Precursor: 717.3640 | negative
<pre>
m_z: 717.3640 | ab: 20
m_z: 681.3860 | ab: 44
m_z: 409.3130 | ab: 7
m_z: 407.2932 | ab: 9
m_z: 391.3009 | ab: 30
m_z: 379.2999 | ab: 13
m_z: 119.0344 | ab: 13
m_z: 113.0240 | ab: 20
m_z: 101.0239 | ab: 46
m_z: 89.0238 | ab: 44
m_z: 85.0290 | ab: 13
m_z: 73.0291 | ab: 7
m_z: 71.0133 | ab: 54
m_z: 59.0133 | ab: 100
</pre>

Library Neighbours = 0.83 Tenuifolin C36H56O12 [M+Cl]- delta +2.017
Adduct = [M+Cl]-
Formula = C36H58O12
Fragments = 101.0239 C4H5O3-; 71.0133 C3H3O2-; 59.0133 C2H3O2-
Diagnostic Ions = 113.0240 = hexuronic-acid or hexose ring fragment; 59.0133 = acetate or sugar cross-ring ion
Class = Steroids and steroid derivatives
Groups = carboxylic acid; alcohol; glycoside
Smiles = CC1(C)CCC2(C(=O)O)C(O)CC3(C)C(=CCC4C5(C)CC(O)C(OC6OC(CO)C(O)C(O)C6O)C(CO)(CO)C5CCC43C)C2C1
Instrument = Orbitrap ID-X
Collision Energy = merged NCE 20/30/60
